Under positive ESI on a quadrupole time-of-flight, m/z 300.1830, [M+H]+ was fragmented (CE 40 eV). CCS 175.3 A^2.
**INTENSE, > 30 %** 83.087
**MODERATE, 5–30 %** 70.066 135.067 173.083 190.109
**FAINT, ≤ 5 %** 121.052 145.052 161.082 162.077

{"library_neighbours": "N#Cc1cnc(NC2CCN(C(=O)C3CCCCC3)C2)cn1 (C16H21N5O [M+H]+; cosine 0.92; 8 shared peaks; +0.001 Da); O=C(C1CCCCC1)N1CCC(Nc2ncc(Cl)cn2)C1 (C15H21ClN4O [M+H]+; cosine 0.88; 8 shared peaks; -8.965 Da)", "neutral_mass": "299.1746", "formula": "C16H21N5O", "fragments": "190.109 C9H12N5+, 173.083 C9H9N4+, 162.077 C7H8N5+, 135.067 C6H7N4+, 83.087 C6H11+, 70.066 C4H8N+", "smiles": "N#Cc1nccnc1NC1CCN(C(=O)C2CCCCC2)C1"}
